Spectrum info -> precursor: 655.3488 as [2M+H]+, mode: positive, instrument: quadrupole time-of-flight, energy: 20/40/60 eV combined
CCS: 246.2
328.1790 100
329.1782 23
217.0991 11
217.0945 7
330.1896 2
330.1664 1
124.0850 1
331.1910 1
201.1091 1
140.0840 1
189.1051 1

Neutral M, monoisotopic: 327.1695. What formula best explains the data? C17H21N5O2. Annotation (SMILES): CCn1cnnc1C1CN(CCOc2cccc(C#N)c2)CCO1. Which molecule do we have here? 3-{2-[2-(4-ethyl-4H-1,2,4-triazol-3-yl)morpholin-4-yl]ethoxy}benzonitrile.
